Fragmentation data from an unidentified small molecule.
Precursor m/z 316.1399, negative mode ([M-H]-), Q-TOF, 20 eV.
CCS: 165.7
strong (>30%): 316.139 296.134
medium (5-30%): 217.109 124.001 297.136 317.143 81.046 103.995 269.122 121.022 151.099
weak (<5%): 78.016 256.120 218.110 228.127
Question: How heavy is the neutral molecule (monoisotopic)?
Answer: 317.1463
Question: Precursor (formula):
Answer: C13H17F3N5O-
Question: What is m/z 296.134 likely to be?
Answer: C13H16F2N5O-
Question: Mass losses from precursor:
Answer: FH (hydrogen fluoride) to 296.134
Question: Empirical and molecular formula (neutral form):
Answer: C13H18F3N5O
Question: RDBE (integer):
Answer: 6
Question: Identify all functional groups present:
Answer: urea; piperidine; trifluoromethyl
Question: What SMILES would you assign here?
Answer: O=C(NCC(F)(F)F)N1CCCC(c2nncn2C2CC2)C1
